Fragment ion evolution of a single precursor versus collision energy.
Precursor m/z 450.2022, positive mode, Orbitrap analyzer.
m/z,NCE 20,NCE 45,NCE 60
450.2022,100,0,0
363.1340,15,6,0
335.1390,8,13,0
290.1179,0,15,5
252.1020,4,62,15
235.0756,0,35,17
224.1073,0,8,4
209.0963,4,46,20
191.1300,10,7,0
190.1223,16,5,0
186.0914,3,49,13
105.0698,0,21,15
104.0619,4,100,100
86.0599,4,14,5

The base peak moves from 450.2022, C25H28N3O5+, at the lowest energy to 104.0619, C8H8+, at the highest.
1. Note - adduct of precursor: [M+H]+
2. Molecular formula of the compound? C25H27N3O5
3. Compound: Iberdomide
4. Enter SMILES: O=C1CCC(N2Cc3c(OCc4ccc(CN5CCOCC5)cc4)cccc3C2=O)C(=O)N1
